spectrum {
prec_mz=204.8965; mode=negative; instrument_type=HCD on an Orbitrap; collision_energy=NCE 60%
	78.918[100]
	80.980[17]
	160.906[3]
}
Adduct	[M-H]-
Formula	C5H3BrO2S
Fragments	80.980 C4HS-; 78.918 Br-
Diagnostic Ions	78.918 = bromide
Smiles	c1cc(Br)sc1C(=O)O
Name	5-Bromothiophene-2-carboxylic acid
